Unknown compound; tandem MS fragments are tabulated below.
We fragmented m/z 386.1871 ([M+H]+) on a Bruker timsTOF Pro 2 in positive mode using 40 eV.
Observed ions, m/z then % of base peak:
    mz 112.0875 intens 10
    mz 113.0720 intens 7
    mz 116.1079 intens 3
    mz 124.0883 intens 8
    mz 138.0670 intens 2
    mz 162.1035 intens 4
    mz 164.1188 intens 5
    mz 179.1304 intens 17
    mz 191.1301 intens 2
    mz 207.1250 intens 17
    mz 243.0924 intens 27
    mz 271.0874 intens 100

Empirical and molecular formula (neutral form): C16H27N5O4S. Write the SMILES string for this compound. Cc1cc(N2CCCC(NS(=O)(=O)N3CC(C)OC(C)C3)C2=O)n(C)n1. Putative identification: N-[1-(1,3-dimethyl-1H-pyrazol-5-yl)-2-oxopiperidin-3-yl]-2,6-dimethylmorpholine-4-sulfonamide.
